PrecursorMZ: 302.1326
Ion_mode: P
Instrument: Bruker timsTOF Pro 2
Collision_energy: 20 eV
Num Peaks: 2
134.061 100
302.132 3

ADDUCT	[M+H]+
CANDIDATE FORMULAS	C10H18F3N3O4 (+1.3 ppm), C16H19N3OS (+1.5 ppm), C18H20ClNO (+6.6 ppm), C13H23N3OS2 (-9.7 ppm); 33 CHNOPSFCl formulas within 10 ppm
FORMULA	C16H19N3OS
FRAGMENTS	134.061 C8H8NO+
SMILES	O=C(CCc1ccccn1)N1CCCCC1c1nccs1
